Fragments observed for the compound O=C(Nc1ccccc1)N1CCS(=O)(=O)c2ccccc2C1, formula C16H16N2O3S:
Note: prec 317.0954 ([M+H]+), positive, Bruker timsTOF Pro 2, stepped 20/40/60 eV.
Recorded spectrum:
91.055,52 [C7H7+]|109.011,59 [C6H5S+]|137.007,43 [C7H5OS+]|155.017,64 [C7H7O2S+]|169.033,82 [C8H9O2S+]|198.060,1000 [C9H12NO2S+]|224.038,152 [C10H10NO3S+]
